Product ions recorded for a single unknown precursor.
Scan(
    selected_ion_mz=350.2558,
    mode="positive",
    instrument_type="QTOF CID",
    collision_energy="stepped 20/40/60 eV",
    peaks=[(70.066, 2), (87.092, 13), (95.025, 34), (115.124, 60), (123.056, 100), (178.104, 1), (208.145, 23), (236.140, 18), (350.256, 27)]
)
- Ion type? [M+H]+
- neutral_monoisotopic_mass: 349.2478
- Assign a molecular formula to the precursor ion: C18H32N5O2+
- Fragment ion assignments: 123.056 C6H7N2O+; 115.124 C6H15N2+; 95.025 C4H3N2O+
- Which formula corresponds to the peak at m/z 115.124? C6H15N2+
- Going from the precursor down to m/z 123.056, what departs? C12H25N3O
- What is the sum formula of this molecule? C18H31N5O2
- Degrees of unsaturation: 6
- Functional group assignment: amide, tertiary amine, pyrrolidine, pyrazole
- Any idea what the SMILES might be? CCn1cc(C(=O)NC(CC(C)C)C(=O)N2CCC(N(C)C)C2)cn1
